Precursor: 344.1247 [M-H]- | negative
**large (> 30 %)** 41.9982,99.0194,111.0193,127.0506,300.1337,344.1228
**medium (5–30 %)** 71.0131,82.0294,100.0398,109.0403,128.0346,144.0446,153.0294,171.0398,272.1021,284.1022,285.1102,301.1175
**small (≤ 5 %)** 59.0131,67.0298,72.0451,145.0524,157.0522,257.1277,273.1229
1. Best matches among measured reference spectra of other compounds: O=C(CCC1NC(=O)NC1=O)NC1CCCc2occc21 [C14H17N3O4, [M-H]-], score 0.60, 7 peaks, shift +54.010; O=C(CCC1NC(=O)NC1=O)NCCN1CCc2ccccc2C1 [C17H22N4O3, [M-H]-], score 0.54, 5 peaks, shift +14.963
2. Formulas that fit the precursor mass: C17H19N3O5 (-1.4 ppm), C10H16FN9O4 (+3.0 ppm), C18H23N3S2 (-4.0 ppm); 31 CHNOPSFCl formulas within 5 ppm
3. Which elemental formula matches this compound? C17H19N3O5
4. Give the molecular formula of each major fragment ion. 300.1337 C16H18N3O3-, 127.0506 C5H7N2O2-, 111.0193 C4H3N2O2-, 99.0194 C3H3N2O2-, 41.9982 CNO-
5. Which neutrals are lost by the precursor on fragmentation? CO2 (carbon dioxide) to 300.1337
6. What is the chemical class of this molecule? Organoheterocyclic compounds > Azolidines
7. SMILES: COc1ccc2[nH]cc(CCN3C(=O)NC(CCC(=O)O)C3=O)c2c1
8. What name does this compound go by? (S)-3-(1-(2-(5-methoxy-1H-indol-3-yl)ethyl)-2,5-dioxoimidazolidin-4-yl)propanoic acid
9. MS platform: Orbitrap ID-X, MSn scans merged into one pseudo-MS2
10. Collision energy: merged NCE 20/30/40/60
